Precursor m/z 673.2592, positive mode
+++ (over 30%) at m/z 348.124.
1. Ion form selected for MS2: [2M+Na]+
2. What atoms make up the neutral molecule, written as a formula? C16H23NO4S
3. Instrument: Bruker timsTOF Pro 2
4. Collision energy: stepped 20/40/60 eV
5. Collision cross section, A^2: 265.8
